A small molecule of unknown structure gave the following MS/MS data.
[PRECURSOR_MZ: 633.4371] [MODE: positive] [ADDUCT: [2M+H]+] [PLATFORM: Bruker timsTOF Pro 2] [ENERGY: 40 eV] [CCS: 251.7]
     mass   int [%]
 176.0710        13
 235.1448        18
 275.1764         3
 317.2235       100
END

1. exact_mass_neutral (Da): 316.2151
2. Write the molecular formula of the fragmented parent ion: C38H57N4O4+
3. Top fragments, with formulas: 317.2235 C19H29N2O2+, 275.1764 C16H23N2O2+, 235.1448 C13H19N2O2+, 176.0710 C10H10NO2+
4. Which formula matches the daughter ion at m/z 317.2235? C19H29N2O2+
5. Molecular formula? C19H28N2O2
6. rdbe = 7
7. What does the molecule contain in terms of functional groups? amide, benzene ring
8. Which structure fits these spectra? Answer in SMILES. CC(=O)NCc1cccc(C(=O)N(C(C)C)C2CC(C)(C)C2)c1
